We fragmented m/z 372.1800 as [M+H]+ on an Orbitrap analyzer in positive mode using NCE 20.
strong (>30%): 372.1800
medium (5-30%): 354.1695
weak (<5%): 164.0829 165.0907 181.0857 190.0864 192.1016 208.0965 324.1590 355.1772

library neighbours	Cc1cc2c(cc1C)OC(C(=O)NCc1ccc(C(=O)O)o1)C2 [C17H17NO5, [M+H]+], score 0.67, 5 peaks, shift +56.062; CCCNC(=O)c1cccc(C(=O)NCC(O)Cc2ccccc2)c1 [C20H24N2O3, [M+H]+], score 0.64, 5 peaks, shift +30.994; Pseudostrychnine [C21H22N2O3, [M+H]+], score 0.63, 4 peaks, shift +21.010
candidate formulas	C16H26ClN5O3 (+0.8 ppm), C21H25NO5 (-1.5 ppm), C15H31Cl2N3O3 (-4.1 ppm); 29 CHNOPSFCl formulas within 5 ppm
formula	C21H25NO5
smiles	COc1cc2c(cc1OC)C1Cc3ccc(OC)c(OC)c3C[N+]1([O-])CC2
name	Corynoxidine
reported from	Stephania rotunda, Stephania glabra, Berberis nummularia and others
